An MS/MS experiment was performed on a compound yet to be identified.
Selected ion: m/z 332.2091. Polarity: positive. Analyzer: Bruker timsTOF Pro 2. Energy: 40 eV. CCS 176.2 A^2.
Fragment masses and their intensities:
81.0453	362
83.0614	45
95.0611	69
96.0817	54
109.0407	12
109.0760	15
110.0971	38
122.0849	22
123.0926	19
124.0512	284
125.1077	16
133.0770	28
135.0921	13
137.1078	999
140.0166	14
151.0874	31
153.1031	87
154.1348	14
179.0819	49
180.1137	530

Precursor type [M+H]+; M(neutral) = 332.2091 - 1.0073 = 331.2018 Da.
Exam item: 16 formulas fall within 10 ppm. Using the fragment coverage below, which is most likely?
C14H26FN5O3 -0.4 ppm, 97%
C15H30N3O3P -2.0 ppm, 97%
C17H25N5O2 +3.0 ppm, 99%
C12H26ClN9 +5.6 ppm, 98%
C14H29N5O2S -7.2 ppm, 97%
Most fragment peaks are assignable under C17H25N5O2, so it is kept (+3.0 ppm, RDBE 8).
Assigned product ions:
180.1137 C9H14N3O+, loss of C8H12N2O
179.0819 C9H11N2O2+, loss of C8H15N3
153.1031 C8H13N2O+, loss of C9H13N3O
137.1078 C8H13N2+, loss of C9H13N3O2
124.0512 C5H6N3O+, loss of C12H20N2O
95.0611 C5H7N2+, loss of C12H19N3O2
81.0453 C4H5N2+, loss of C13H21N3O2
Putative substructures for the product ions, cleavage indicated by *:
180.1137 *C(=O)NCc1nccn1CC(C)C
179.0819 *C(=O)C1CCOC1c1ccnn1C
153.1031 *C1CCOC1c1ccnn1C
137.1078 *Cc1nccn1CC(C)C
Structure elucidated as CC(C)Cn1ccnc1CNC(=O)C1CCOC1c1ccnn1C; its formula is C17H25N5O2.
